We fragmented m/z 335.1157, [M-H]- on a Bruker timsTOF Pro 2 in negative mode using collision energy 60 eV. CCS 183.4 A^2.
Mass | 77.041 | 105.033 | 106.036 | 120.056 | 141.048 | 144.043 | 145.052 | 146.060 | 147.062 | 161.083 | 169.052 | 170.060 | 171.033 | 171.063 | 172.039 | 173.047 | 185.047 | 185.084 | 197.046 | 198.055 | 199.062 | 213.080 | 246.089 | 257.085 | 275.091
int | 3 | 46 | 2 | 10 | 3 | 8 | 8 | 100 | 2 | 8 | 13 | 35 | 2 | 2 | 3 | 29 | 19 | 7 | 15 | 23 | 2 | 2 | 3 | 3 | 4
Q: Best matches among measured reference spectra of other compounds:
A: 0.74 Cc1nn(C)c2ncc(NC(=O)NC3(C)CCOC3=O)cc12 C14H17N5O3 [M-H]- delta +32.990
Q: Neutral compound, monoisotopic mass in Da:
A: 336.1222
Q: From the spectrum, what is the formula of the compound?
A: C18H16N4O3
Q: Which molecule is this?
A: N-{1,3-dimethyl-1H-pyrazolo[3,4-b]pyridin-5-yl}-1-oxo-3,4-dihydro-1H-2-benzopyran-3-carboxamide
Q: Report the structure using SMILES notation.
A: Cc1nn(C)c2ncc(NC(=O)C3Cc4ccccc4C(=O)O3)cc12
